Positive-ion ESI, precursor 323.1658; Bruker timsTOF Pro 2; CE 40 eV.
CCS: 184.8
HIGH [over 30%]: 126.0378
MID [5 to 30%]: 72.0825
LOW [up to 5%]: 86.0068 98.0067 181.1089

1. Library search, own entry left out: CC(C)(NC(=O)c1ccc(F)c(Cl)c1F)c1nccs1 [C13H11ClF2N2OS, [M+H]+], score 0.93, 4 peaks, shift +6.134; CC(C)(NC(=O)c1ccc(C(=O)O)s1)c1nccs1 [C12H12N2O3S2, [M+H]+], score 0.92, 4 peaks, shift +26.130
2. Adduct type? [M+H]+
3. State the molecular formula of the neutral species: C14H22N6OS
4. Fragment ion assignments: 126.0378 C6H8NS+; 72.0825 C4H10N+
5. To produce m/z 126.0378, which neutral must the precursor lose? C8H15N5O
6. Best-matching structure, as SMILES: CN(C)CCn1cc(NC(=O)NC(C)(C)c2nccs2)cn1
